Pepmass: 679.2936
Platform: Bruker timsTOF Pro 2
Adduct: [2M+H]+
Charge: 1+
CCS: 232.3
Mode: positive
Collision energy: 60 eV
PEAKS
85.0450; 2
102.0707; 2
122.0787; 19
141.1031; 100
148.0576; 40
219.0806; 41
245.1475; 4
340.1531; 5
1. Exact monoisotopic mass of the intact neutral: 339.1428
2. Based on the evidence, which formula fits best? C13H23F2N3O3S
3. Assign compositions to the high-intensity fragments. 148.0576 C6H8F2NO+, 141.1031 C7H13N2O+, 122.0787 C5H10F2N+
4. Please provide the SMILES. C1(CNS(C)(=O)=O)CCCCN1C(=O)N1CCC(F)(F)CC1
